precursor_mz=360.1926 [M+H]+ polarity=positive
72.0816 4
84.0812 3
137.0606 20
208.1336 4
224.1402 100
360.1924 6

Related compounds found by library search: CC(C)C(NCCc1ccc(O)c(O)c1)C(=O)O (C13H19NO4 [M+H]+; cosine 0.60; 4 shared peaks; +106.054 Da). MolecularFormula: C19H25N3O4. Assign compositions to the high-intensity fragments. 224.1402 C11H18N3O2+, 137.0606 C8H9O2+, 72.0816 C4H10N+. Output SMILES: COc1ccc2c(c1)OC(C)(C)CN(C(=O)NCCc1cc(C)no1)C2. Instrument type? Bruker timsTOF Pro 2. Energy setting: 20 eV. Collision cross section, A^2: 181.8.
